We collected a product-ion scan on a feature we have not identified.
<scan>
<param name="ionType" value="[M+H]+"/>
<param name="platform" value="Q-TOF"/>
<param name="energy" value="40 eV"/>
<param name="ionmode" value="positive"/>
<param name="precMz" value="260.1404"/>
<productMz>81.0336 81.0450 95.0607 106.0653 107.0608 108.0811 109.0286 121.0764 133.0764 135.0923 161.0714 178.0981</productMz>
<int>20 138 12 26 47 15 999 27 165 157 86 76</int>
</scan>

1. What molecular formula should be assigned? C14H17N3O2
2. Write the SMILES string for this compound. Cc1ccoc1C(=O)N1CCCC(c2ccn[nH]2)C1
